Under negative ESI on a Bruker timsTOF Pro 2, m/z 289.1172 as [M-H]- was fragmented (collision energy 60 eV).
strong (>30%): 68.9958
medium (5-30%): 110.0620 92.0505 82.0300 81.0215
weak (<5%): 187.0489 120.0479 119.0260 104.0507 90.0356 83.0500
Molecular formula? C13H17F3N2O2. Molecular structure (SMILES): C(F)(F)(F)C(C)(NC(=O)c1c(CC)noc1C)C1CC1.
